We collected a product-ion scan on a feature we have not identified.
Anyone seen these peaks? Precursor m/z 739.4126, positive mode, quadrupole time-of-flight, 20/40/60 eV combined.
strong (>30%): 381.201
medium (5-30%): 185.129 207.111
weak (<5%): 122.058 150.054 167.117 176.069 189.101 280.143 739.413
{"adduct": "[2M+Na]+", "neutral_mass": "358.2117", "precursor_ion": "C36H52N12NaO4+", "fragments": "381.201 C18H26N6NaO2+, 207.111 C9H16N2NaO2+, 185.129 C9H17N2O2+", "formula": "C18H26N6O2", "rdbe": "9", "groups": "amide; alcohol; tertiary amine; benzene ring; piperidine", "smiles": "CNC(=O)CC1(O)CCCN(Cc2nnnn2-c2c(C)cccc2C)C1", "name": "2-(1-{[1-(2,6-dimethylphenyl)-1H-1,2,3,4-tetrazol-5-yl]methyl}-3-hydroxypiperidin-3-yl)-N-methylacetamide"}
